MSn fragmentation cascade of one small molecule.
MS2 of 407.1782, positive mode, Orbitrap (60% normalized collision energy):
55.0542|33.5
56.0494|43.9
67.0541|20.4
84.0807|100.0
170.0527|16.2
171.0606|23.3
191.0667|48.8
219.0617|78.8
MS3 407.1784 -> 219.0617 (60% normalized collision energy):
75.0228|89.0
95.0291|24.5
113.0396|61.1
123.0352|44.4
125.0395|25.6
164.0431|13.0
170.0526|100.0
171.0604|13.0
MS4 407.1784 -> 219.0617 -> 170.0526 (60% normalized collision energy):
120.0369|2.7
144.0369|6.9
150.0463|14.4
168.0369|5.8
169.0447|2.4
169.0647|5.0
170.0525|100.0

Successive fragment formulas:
C21H25F2N2O4+ -(C8H16N2O3)-> C13H9F2O+ -(CH2FO)-> C12H7F+
- How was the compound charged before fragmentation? [M+H]+
- Which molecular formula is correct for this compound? C21H24F2N2O4
- Propose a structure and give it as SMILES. c1(F)ccccc1Oc1ccc(CNC(=O)N2CCC(OCCO)CC2)cc1F
